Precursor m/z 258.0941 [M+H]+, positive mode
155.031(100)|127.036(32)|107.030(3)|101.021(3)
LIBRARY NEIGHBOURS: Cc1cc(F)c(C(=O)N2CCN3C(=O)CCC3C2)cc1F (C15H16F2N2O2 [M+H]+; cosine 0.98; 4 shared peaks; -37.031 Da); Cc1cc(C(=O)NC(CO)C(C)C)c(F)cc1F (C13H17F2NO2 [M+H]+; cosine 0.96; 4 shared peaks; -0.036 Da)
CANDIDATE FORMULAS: C7H19N3O3S2 (+0.2 ppm), C12H13F2NO3 (+1.8 ppm), C9H14F3NO4 (-2.6 ppm), C7H14ClF2N5O (+5.2 ppm), C6H14F2N5O2P (+5.9 ppm); 18 CHNOPSFCl formulas within 10 ppm
FORMULA: C12H13F2NO3
PRECURSOR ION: C12H14F2NO3+
FRAGMENTS: 155.031 C8H5F2O+; 127.036 C7H5F2+
SMILES: O(C)C(=O)C(C)NC(=O)c1cc(C)c(F)cc1F
NAME: methyl (2R)-2-[(2,4-difluoro-5-methylphenyl)formamido]propanoate
INSTRUMENT: Bruker timsTOF Pro 2
COLLISION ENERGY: 40 eV
CCS: 150.8
